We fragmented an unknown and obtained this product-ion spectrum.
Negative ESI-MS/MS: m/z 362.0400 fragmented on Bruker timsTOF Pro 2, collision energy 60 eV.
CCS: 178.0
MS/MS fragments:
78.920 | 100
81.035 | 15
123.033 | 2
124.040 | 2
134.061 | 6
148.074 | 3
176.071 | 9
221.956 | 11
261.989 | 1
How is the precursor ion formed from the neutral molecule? [M-H]-
Identify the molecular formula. C17H18BrNO3
Resolved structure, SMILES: Cc1occc1C(=O)NC1(c2ccc(Br)cc2)CCOCC1
State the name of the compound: N-[4-(4-bromophenyl)oxan-4-yl]-2-methylfuran-3-carboxamide
